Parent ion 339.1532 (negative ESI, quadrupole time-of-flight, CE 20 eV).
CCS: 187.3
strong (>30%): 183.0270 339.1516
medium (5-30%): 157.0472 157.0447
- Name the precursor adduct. [M-H]-
- Determine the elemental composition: C17H22F2N2O3
- Interpreted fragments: 183.0270 C9H5F2O2-, 157.0472 C8H7F2O-
- Propose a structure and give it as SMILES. CC(C)C(=O)N1CCN(C(=O)Cc2cccc(OC(F)F)c2)CC1
- Library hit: 1-(4-{2-[3-(difluoromethoxy)phenyl]acetyl}piperazin-1-yl)-2-methylpropan-1-one
